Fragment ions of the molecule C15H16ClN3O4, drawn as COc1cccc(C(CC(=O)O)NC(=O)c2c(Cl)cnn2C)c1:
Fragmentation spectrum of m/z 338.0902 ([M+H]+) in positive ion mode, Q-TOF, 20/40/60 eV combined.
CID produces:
75.995 162
77.039 121
94.042 175
109.065 711
117.022 511
137.060 999
143.001 317
160.027 388
278.069 159
338.090 634
